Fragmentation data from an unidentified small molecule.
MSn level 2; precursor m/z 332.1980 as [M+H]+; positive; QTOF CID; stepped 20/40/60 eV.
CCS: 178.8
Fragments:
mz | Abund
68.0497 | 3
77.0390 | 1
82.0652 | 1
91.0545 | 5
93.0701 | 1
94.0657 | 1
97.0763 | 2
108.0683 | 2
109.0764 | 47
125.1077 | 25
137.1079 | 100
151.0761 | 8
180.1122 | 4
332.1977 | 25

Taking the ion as [M+H]+, the neutral mass is 332.1980 - 1.0073 = 331.1907 Da.
formula_candidates=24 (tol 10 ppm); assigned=C18H25N3O3; error=+3.4 ppm; rdbe=8
Taking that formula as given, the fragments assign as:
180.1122 C9H14N3O+, loss of C9H12O2
151.0761 C9H11O2+, loss of C9H15N3O
137.1079 C8H13N2+, loss of C10H13NO3
125.1077 C7H13N2+, loss of C11H13NO3
109.0764 C6H9N2+, loss of C12H17NO3
91.0545 C7H7+, loss of C11H19N3O3; benzyl/tropylium
Cleaved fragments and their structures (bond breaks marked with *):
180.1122 *C(=O)NCc1c(C)nn(CC)c1C
151.0761 *Cc1c(OC)cccc1OC
137.1079 *Cc1c(C)nn(CC)c1C
125.1077 *c1c(C)nn(CC)c1C
Best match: CCn1nc(C)c(CNC(=O)Cc2c(OC)cccc2OC)c1C [C18H25N3O3]
